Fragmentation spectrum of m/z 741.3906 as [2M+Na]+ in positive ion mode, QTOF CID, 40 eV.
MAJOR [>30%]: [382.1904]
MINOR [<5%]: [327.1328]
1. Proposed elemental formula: C20H26FN3O2
2. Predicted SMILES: Cc1ccc(F)c2c1N(C(=O)CCCc1nc(C(C)(C)C)no1)CCC2
